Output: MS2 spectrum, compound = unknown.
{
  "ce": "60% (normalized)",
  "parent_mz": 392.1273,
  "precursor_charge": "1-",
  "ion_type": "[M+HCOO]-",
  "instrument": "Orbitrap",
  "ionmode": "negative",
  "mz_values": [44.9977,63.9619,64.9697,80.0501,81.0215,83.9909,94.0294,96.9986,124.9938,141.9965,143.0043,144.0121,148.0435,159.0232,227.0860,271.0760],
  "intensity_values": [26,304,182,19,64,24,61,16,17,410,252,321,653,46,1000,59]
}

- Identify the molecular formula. C17H21N3O3S
- List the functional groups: amide; sulfonamide; benzene ring; piperidine
- Candidate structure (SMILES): Cn1cc(S(=O)(=O)N2CCCCC2)cc1C(=O)Nc1ccccc1
- What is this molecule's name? 1-METHYL-N-PHENYL-4-(PIPERIDINE-1-SULFONYL)-1H-PYRROLE-2-CARBOXAMIDE
